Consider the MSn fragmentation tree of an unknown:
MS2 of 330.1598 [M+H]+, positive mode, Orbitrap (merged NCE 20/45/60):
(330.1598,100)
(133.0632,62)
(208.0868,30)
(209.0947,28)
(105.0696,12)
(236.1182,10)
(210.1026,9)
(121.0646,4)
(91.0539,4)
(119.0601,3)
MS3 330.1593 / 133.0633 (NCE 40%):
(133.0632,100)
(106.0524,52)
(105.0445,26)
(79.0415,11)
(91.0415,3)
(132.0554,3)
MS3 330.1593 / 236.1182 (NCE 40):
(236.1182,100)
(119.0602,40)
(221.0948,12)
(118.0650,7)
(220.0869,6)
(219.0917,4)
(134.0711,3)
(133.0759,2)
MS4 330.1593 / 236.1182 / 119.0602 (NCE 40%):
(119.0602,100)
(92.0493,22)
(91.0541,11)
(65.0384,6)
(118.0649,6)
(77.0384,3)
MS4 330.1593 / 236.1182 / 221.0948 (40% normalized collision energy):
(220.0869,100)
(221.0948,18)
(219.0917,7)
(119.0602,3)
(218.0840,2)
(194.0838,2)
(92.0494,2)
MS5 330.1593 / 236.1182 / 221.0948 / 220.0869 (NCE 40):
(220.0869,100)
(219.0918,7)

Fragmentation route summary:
C21H20N3O+, minus C14H13O gives C7H7N3+
C21H20N3O+, minus C6H6O gives C15H14N3+, minus C8H7N gives C7H7N2+
C21H20N3O+, minus C6H6O gives C15H14N3+, minus CH3 gives C14H11N3+, minus H gives C14H10N3+
What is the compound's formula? C21H19N3O
Give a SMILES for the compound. c1ccc(Nc2nc3ccccc3n2CCOc2ccccc2)cc1
